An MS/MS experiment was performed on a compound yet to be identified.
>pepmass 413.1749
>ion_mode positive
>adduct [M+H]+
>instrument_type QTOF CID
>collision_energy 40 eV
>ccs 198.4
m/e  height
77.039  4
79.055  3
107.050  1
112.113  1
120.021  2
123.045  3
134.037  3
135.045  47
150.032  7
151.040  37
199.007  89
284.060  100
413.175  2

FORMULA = C19H28N2O6S
SMILES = CCC1CN(C(=O)c2cc(S(=O)(=O)N3CCOCC3)ccc2OC)CCCO1
